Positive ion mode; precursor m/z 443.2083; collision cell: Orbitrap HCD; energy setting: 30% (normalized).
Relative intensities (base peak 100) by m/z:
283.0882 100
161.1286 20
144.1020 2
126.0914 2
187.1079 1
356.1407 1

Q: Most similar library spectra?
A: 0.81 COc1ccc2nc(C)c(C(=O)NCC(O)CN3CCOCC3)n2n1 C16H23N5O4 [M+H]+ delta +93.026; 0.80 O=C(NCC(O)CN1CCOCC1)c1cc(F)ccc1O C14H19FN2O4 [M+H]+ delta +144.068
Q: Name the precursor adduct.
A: [M+H]+
Q: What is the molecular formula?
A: C23H27FN4O4
Q: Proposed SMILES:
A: Cc1[nH]c(C=C2C(=O)Nc3ccc(F)cc32)c(C)c1C(=O)NCC(O)CN1CCOCC1
